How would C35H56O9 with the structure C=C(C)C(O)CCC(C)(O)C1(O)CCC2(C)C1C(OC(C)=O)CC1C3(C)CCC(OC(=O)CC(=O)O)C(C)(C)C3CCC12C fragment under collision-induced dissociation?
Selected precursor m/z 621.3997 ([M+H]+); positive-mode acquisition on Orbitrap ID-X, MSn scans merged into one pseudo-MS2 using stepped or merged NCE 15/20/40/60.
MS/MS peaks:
(439.3577, 100) <C30H47O2+>; (421.3469, 85) <C30H45O+>; (125.0958, 76) <C8H13O+>; (43.0179, 53) <C2H3O+>; (95.0854, 52) <C7H11+>; (107.0854, 48) <C8H11+>; (525.3579, 43) <C33H49O5+>; (121.1010, 41) <C9H13+>
